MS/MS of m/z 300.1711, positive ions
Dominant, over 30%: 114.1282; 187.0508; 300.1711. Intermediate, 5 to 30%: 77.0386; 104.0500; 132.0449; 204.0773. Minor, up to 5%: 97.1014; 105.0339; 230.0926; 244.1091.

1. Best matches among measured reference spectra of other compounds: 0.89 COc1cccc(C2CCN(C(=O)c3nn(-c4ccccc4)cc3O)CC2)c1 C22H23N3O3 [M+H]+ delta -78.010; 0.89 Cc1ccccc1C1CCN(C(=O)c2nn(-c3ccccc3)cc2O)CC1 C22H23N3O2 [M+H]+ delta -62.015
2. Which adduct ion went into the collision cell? [M+H]+
3. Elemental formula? C17H21N3O2
4. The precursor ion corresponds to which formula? C17H22N3O2+
5. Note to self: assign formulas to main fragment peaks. 204.0773 C10H10N3O2+; 187.0508 C10H7N2O2+; 114.1282 C7H16N+; 104.0500 C7H6N+; 77.0386 C6H5+
6. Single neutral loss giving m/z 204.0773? C7H12
7. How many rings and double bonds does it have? 9
8. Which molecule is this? 3-(2-ethyl-5-methylpyrrolidine-1-carbonyl)-1-phenyl-1H-pyrazol-4-ol
9. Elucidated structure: CCC1CCC(C)N1C(=O)c1nn(-c2ccccc2)cc1O
10. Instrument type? Bruker timsTOF Pro 2
11. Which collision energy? 20/40/60 eV combined
12. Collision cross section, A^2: 171.0
